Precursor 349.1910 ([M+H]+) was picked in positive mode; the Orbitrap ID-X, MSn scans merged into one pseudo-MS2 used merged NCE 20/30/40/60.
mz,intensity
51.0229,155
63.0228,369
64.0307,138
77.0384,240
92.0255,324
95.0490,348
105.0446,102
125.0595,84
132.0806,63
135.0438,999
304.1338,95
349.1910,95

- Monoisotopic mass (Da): 348.1838
- Which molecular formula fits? C22H24N2O2
- Write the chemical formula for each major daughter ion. 135.0438 C8H7O2+; 95.0490 C6H7O+; 92.0255 C6H4O+; 77.0384 C6H5+; 63.0228 C5H3+
- Elucidated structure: CCCn1cc2c3c(cccc31)CN(C(=O)c1ccc(OC)cc1)CC2
